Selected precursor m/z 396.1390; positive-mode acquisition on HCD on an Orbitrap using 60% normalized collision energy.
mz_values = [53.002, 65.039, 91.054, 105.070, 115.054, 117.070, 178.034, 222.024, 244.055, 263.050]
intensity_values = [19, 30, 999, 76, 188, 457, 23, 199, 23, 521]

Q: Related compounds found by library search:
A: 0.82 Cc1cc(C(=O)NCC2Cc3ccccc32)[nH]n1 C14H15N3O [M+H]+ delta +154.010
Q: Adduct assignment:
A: [M+H]+
Q: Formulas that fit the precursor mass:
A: C16H16F3N7O2 (-0.1 ppm), C14H25ClF3NO6 (-1.3 ppm), C11H28ClFN5O3PS (-1.5 ppm); 65 CHNOPSFCl formulas within 5 ppm
Q: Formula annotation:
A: C16H16F3N7O2
Q: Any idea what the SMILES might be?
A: FC(F)(F)c1nc(-n2nc(C(=O)NC(CO)Cc3ccccc3)nc2C)n[nH]1
